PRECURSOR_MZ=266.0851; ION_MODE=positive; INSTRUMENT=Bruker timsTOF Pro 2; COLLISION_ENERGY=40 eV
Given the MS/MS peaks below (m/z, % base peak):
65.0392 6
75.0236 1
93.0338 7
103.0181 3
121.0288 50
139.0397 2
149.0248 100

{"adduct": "[M+H]+", "precursor_ion": "C13H16NO3S+", "fragments": "149.0248 C8H5O3+, 121.0288 C7H5O2+, 93.0338 C6H5O+", "formula": "C13H15NO3S", "rdbe": "7", "groups": "carboxylic acid; amide; thioether; benzene ring", "name": "4-(1,4-thiazepane-4-carbonyl)benzoic acid", "smiles": "O=C(O)c1ccc(C(=O)N2CCCSCC2)cc1"}
